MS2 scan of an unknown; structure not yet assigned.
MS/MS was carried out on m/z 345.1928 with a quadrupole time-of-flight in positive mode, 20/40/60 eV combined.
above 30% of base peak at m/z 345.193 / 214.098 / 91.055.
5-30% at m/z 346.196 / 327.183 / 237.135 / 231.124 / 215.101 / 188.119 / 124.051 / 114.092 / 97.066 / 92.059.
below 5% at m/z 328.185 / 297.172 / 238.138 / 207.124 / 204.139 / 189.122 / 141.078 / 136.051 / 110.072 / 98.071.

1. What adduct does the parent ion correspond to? [M+H]+
2. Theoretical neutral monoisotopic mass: 344.1848
3. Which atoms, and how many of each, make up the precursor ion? C18H25N4O3+
4. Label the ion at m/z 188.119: C11H14N3+
5. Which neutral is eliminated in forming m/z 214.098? C6H13NO2
6. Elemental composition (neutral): C18H24N4O3
7. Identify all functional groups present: alcohol; urea; benzene ring; pyrazole
8. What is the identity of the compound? 3-(1-benzyl-3-methyl-1H-pyrazol-5-yl)-1-[(4-hydroxyoxan-4-yl)methyl]urea
9. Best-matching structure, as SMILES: C1COCCC1(O)CNC(=O)Nc1cc(C)nn1Cc1ccccc1
